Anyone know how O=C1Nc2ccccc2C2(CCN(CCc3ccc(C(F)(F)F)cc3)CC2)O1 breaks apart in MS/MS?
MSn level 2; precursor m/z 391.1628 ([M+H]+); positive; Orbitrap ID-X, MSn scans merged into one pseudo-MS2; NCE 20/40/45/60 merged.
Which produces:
strong (>30%): 133.045 [C9H6F+] 146.096 [C10H12N+] 153.051 [C9H7F2+] 173.057 [C9H8F3+] 202.084 [C10H11F3N+]
medium (5-30%): 130.065 [C9H8N+] 263.062 [C13H9F2N2O2+] 391.166
